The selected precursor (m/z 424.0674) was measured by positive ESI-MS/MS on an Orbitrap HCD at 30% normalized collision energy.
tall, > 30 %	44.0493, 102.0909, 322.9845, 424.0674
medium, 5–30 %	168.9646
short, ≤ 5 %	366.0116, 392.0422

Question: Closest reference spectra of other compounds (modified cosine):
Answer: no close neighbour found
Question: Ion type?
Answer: [M+H]+
Question: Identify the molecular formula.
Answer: C18H22BrN3O2S
Question: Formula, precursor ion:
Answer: C18H23BrN3O2S+
Question: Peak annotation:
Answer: 392.0422 C17H19BrN3OS+, 322.9845 C13H12BrN2OS+, 168.9646 C7H6Br+, 102.0909 C5H12NO+, 44.0493 C2H6N+
Question: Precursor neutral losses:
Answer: CH4O (methanol) to 392.0422
Question: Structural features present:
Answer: methoxy; tertiary amine; thioether; benzene ring; pyrimidine; aryl bromide
Question: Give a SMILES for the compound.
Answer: COCCCN1CCc2[nH]c(SCc3cccc(Br)c3)nc(=O)c2C1
